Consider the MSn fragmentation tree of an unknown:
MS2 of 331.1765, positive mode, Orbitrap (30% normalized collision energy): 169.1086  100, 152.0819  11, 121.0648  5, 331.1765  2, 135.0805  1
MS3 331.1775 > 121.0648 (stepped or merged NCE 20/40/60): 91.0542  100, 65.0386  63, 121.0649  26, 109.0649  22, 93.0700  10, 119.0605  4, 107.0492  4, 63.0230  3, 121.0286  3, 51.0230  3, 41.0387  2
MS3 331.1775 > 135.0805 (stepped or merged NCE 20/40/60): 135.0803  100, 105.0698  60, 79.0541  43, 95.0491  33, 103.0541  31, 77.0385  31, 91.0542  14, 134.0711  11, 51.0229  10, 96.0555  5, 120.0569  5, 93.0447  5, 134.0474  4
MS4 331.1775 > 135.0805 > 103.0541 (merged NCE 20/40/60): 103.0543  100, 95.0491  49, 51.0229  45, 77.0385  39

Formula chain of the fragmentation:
C17H23N4O3+ -(C9H14N4O2)-> C8H9O+
C17H23N4O3+ -(C8H12N4O2)-> C9H11O+ -(CH4O)-> C8H7+
The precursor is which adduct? [M+H]+. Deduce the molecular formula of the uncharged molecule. C17H22N4O3. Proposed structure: C(NC(=O)CCc1ccccc1OC)c1nnc2n1CCOCC2.
